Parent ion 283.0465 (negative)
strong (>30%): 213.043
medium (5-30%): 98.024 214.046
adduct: [M-H]-
neutral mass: 284.0539
candidate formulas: C10H12ClF3N2O2 (-0.6 ppm), C9H13FO9 (-2.1 ppm), C7H13ClN4O6 (+5.0 ppm); 45 CHNOPSFCl formulas within 10 ppm
formula: C10H12ClF3N2O2
precursor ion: C10H11ClF3N2O2-
rdbe: 4
name: 4-chloro-1-methyl-N-(3,3,3-trifluoro-2-hydroxy-2-methylpropyl)-1H-pyrrole-2-carboxamide
smiles: Cn1cc(Cl)cc1C(=O)NCC(C)(O)C(F)(F)F
instrument: Bruker timsTOF Pro 2
collision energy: 20 eV
ccs: 176.7
